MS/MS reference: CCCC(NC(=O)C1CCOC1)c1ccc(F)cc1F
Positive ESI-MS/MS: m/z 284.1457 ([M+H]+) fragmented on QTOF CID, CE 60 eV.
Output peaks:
101.021 = 9; 107.030 = 8; 127.036 = 100 C7H5F2+
